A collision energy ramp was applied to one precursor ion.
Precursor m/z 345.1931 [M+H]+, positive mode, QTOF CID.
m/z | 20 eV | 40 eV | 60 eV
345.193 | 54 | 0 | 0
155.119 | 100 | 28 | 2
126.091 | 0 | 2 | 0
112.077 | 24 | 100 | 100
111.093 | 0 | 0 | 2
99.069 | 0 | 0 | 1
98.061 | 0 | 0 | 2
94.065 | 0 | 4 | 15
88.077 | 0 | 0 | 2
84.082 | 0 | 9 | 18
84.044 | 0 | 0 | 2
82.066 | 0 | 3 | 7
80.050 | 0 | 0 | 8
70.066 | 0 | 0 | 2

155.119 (C8H15N2O+) dominates at low energy and 112.077 (C6H10NO+) at high energy.
fragments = 155.119 C8H15N2O+, 112.077 C6H10NO+, 94.065 C6H8N+, 84.082 C5H10N+
formula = C18H24N4O3
smiles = COc1cc(-c2noc(CN3CC4OCCN(C)C4C3)n2)ccc1C
